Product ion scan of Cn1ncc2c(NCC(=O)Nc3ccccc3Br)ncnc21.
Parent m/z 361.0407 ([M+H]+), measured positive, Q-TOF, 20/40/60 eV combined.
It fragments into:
strong (>30%): 162.078 [C7H8N5+] 190.073 [C8H8N5O+]
medium (5-30%): 133.051 [C6H5N4+] 361.041 [C14H14BrN6O+]
Ion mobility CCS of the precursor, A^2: 177.3
